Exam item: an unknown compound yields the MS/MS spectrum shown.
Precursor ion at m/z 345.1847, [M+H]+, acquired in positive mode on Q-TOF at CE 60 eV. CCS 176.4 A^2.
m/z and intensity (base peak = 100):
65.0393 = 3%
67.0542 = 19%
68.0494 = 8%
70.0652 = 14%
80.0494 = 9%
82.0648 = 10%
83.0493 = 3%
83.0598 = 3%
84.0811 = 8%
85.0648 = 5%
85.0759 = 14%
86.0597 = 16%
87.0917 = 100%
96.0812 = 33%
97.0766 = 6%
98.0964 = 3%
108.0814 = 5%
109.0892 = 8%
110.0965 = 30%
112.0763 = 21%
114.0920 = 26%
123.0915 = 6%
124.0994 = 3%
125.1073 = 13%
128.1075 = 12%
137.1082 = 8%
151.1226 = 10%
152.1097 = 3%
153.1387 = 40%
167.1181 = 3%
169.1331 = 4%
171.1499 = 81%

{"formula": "C16H28N2O4S", "smiles": "O=C(CS(=O)(=O)C1CCCC1)N1CCN(C2CCCC2O)CC1"}
